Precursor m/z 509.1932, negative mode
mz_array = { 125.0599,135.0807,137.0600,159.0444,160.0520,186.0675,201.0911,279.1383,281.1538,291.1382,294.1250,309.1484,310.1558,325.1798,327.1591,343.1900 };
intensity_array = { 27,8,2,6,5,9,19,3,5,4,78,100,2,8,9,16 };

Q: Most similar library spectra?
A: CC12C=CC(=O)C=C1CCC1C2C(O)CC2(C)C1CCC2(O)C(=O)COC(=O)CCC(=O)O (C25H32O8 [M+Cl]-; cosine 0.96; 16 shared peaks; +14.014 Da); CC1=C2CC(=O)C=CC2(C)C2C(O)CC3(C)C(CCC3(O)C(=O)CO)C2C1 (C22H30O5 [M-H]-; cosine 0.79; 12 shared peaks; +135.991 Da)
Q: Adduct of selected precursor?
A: [M+Cl]-
Q: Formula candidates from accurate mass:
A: C16H31F4N8O2P (-1.2 ppm), C19H35Cl2F3N6 (-3.0 ppm), C26H34O8 (-3.3 ppm), C22H31ClN8O2 (-4.3 ppm); 102 CHNOPSFCl formulas within 5 ppm
Q: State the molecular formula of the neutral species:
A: C26H34O8
Q: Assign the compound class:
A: Steroids and steroid derivatives / Pregnane steroids
Q: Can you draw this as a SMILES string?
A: CC1CC2C(C(O)CC3(C)C2CCC3(O)C(=O)COC(=O)CCC(=O)O)C2(C)C=CC(=O)C=C12
Q: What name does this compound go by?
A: Methylprednisolone hemisuccinate
Q: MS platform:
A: Orbitrap ID-X
Q: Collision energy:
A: NCE 60%
